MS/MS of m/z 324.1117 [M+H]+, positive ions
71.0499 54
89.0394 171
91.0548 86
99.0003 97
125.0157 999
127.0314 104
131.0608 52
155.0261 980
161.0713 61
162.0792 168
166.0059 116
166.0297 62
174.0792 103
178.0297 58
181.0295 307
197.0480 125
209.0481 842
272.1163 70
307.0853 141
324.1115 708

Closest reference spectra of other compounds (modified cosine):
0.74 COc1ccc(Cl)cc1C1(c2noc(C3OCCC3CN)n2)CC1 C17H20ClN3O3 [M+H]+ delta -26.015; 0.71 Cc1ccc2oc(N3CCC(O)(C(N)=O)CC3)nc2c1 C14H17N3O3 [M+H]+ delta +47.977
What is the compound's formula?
C15H18ClN3O3
Major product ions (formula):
307.0853 C15H16ClN2O3+; 209.0481 C10H10ClN2O+; 197.0480 C9H10ClN2O+; 155.0261 C8H8ClO+; 127.0314 C7H8Cl+; 125.0157 C7H6Cl+; 99.0003 C5H4Cl+; 89.0394 C7H5+
List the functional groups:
methoxy, primary amine, benzene ring, aryl chloride
Give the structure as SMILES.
COc1ccc(Cl)cc1Cc1noc(C2OCCC2CN)n1
Compound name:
1-[(2S,3S)-2-{3-[(5-chloro-2-methoxyphenyl)methyl]-1,2,4-oxadiazol-5-yl}oxolan-3-yl]methanamine
MS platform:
Bruker timsTOF Pro 2
Which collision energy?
stepped 20/40/60 eV
CCS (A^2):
171.8
